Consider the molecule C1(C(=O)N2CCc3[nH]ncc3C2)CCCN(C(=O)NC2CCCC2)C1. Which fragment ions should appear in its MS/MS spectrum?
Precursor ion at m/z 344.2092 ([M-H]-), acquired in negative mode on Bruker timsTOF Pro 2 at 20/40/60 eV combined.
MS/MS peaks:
**intense, 30-100%** 344.210; 127.088; 233.141; 259.120
**moderate, 5-30%** 93.047; 238.156
**faint, 0-5%** 110.062; 122.072
Ion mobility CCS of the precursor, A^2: 181.9
